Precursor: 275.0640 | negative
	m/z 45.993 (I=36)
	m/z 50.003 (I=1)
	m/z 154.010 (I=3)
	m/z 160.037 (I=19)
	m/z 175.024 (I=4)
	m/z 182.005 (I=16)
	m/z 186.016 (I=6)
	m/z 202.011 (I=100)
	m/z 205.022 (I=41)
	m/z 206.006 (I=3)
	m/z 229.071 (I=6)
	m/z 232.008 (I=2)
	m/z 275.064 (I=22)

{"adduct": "[M-H]-", "formula": "C11H11F3N2O3", "class": "Trifluoromethylbenzenes", "smiles": "CC(C)C(=O)Nc1ccc([N+](=O)[O-])c(C(F)(F)F)c1", "name": "flutamide", "instrument": "Orbitrap ID-X", "collision_energy": "NCE 45%"}
